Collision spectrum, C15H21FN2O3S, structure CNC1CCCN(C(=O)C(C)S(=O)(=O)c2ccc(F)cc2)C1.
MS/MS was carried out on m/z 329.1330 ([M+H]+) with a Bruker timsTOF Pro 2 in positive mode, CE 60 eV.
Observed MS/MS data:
75.023 116
82.065 142
83.073 108
84.081 550
95.029 999
103.054 111
123.061 93
138.092 108
